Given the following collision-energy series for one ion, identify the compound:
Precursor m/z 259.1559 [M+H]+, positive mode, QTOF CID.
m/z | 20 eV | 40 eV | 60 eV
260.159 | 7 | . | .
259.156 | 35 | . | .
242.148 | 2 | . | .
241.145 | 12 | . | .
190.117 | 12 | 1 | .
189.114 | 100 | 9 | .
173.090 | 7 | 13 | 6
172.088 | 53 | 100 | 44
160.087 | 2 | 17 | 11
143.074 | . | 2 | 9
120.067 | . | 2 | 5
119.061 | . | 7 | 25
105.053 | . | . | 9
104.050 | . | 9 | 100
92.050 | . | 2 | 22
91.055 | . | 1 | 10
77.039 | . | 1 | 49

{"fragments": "241.145 C14H17N4+, 189.114 C10H13N4+, 172.088 C10H10N3+, 160.087 C9H10N3+, 77.039 C6H5+", "formula": "C14H18N4O", "smiles": "CCCC(=O)NCCc1nc(-c2ccccc2)n[nH]1"}
